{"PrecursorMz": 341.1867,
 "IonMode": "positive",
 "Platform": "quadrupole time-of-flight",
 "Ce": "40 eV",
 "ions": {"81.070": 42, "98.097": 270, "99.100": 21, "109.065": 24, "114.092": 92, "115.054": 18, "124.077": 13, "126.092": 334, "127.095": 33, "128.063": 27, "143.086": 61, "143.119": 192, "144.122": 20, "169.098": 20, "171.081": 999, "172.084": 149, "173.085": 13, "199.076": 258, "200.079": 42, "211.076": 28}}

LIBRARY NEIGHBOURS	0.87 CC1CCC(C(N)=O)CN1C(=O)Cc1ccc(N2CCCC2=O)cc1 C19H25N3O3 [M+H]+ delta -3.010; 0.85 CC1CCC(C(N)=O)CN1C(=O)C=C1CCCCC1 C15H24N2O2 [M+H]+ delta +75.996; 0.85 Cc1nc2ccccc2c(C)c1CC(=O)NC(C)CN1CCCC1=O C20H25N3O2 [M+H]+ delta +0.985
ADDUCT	[M+H]+
CANDIDATE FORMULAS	C20H24N2O3 (+2.1 ppm), C11H29N6O2PS (-4.7 ppm), C15H24F4N2O2 (+6.0 ppm), C16H30ClFO4 (-6.6 ppm); 41 CHNOPSFCl formulas within 10 ppm
FORMULA	C20H24N2O3
SMILES	C(=O)(Cc1coc2cc3c(cc12)CCC3)N1CC(C(N)=O)CCC1C
